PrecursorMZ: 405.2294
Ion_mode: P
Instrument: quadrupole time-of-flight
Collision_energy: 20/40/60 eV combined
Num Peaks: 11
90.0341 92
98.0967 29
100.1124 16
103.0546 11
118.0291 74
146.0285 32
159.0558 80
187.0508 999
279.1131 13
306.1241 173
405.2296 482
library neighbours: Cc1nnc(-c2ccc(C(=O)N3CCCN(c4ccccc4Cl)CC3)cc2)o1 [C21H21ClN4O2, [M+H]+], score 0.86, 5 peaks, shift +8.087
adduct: [M+H]+
neutral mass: 404.2212
formula: C24H28N4O2
fragments: 306.1241 C18H16N3O2+, 187.0508 C10H7N2O2+, 159.0558 C9H7N2O+, 118.0291 C7H4NO+, 90.0341 C6H4N+
smiles: Cc1nnc(-c2ccc(C(=O)NCc3ccc(CN4CCCCCC4)cc3)cc2)o1
